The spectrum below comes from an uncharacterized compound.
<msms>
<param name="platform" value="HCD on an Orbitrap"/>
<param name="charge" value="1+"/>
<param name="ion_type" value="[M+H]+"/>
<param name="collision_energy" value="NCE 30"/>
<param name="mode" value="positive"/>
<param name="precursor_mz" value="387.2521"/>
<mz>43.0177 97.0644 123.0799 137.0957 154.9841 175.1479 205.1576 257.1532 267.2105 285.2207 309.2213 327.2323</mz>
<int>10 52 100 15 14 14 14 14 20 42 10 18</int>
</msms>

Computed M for [M+H]+: 387.2521 - 1.0073 = 386.2448
For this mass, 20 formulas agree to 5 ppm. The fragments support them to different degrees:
C18H35N4O3P +0.4 ppm, 91%
C17H31FN6O3 +1.7 ppm, 91%
C24H34O4 -2.3 ppm, 96%
Of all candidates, C24H34O4 explains the product ions best (-2.3 ppm, RDBE 8).
Working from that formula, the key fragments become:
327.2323 C22H31O2+, loss of acetic acid (C2H4O2)
285.2207 C20H29O+, loss of C4H6O3
267.2105 C20H27+, loss of C4H8O4
257.1532 C17H21O2+, loss of C7H14O2
205.1576 C14H21O+, loss of C10H14O3
175.1479 C13H19+, loss of C11H16O4
137.0957 C9H13O+, loss of C15H22O3
123.0799 C8H11O+, loss of C16H24O3
97.0644 C6H9O+, loss of C18H26O3
Everything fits Medroxyprogesterone Acetate,(S), C24H34O4, SMILES CC(=O)OC1(C(C)=O)CCC2C3CC(C)C4=CC(=O)CCC4(C)C3CCC21C.
